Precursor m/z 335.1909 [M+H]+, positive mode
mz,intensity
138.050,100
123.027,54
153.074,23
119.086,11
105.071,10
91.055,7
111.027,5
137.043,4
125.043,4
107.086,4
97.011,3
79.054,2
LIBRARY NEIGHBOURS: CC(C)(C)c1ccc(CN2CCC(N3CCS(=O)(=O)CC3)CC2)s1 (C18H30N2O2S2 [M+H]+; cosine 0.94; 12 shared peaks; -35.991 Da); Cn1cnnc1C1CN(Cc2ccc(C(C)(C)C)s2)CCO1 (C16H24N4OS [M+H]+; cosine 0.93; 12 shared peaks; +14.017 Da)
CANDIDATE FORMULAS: C12H21F3N8 (-1.5 ppm), C14H24F6N2 (-2.2 ppm), C17H26N4OS (+2.7 ppm), C19H24F2N2O (-6.1 ppm), C10H23FN10S (+7.3 ppm); 29 CHNOPSFCl formulas within 10 ppm
FORMULA: C17H26N4OS
FRAGMENTS: 153.074 C9H13S+; 138.050 C8H10S+; 123.027 C7H7S+
SMILES: CCn1cnnc1C1CN(Cc2ccc(C(C)(C)C)s2)CCO1
INSTRUMENT: Bruker timsTOF Pro 2
COLLISION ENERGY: 60 eV
CCS: 182.0
